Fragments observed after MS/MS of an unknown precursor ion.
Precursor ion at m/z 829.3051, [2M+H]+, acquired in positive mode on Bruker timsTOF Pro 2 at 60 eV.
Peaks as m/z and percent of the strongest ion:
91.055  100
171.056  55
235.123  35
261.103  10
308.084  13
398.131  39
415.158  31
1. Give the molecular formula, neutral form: C24H19FN4O2
2. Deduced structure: NC(=O)c1cc(NC(=O)c2cn(Cc3ccccc3)nc2-c2ccccc2)ccc1F
3. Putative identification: 1-benzyl-N-(3-carbamoyl-4-fluorophenyl)-3-phenyl-1H-pyrazole-4-carboxamide
